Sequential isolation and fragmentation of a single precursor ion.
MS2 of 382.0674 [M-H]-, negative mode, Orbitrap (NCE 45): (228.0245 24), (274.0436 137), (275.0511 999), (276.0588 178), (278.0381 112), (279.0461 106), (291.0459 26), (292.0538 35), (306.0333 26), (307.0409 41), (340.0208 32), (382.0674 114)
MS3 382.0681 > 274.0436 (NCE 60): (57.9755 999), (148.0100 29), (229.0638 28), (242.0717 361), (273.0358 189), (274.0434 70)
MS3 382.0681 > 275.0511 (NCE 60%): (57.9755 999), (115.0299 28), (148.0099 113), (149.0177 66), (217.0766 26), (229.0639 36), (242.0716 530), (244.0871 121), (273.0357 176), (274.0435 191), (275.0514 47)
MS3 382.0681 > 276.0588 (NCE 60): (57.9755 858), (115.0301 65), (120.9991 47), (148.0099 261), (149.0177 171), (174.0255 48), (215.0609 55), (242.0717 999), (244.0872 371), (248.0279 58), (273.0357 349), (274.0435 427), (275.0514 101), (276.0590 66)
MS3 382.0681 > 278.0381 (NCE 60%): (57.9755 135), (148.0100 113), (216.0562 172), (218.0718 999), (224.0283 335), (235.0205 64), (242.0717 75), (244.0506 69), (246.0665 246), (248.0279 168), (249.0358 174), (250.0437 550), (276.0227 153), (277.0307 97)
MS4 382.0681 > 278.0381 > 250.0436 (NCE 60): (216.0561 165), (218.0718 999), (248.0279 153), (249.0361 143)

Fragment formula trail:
C19H16N3O2S2- -(C3H8O2S)-> C16H8N3S-
C19H16N3O2S2- -(C3H7O2S)-> C16H9N3S-
C19H16N3O2S2- -(C3H6O2S)-> C16H10N3S-
1. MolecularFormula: C19H17N3O2S2
2. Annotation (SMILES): CC(C)S(=O)(=O)c1ccc2nccc(Nc3ccc4scnc4c3)c2c1
